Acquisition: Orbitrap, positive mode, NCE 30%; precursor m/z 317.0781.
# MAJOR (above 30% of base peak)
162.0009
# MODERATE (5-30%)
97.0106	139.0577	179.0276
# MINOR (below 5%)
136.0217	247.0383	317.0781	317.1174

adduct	[M+H]+
candidate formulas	C18H11F3O2 (-0.9 ppm), C16H16N2OS2 (+1.3 ppm), C14H17ClO6 (-1.7 ppm), C11H9ClN10 (+2.5 ppm), C15H18ClFO2S (+2.6 ppm); 37 CHNOPSFCl formulas within 5 ppm
formula	C16H16N2OS2
precursor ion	C16H17N2OS2+
smiles	CC(C)(CNC(=O)c1ccc2ncsc2c1)c1ccsc1
